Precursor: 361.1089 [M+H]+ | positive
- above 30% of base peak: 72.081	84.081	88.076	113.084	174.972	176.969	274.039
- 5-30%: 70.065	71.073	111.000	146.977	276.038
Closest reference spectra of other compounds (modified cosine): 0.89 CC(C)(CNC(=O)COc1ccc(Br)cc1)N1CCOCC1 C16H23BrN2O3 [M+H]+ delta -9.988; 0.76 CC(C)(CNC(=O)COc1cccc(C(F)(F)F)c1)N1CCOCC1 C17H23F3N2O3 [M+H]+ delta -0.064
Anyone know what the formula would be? C16H22Cl2N2O3
Identify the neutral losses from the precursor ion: C4H9NO (morpholine) to 274.039
Which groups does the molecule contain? amide, tertiary amine, benzene ring, morpholine, aryl chloride
Structure, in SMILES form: CC(C)(CNC(=O)COc1cc(Cl)ccc1Cl)N1CCOCC1
Title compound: 2-(2,5-dichlorophenoxy)-N-[2-methyl-2-(morpholin-4-yl)propyl]acetamide
Which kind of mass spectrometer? Bruker timsTOF Pro 2
Collision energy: 40 eV
Collision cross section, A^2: 184.0
